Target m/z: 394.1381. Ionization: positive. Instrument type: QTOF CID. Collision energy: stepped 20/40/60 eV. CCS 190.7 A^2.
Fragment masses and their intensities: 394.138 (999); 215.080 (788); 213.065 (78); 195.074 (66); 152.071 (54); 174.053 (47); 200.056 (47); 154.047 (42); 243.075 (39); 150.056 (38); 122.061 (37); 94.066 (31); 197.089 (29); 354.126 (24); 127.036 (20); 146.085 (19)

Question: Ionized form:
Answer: [M+H]+
Question: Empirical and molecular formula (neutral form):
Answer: C19H18F3N3O3
Question: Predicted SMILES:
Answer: Cc1nc2c(c(C(F)(F)F)n1)CC(C(=O)Nc1cc3c(cc1C)OCO3)CC2
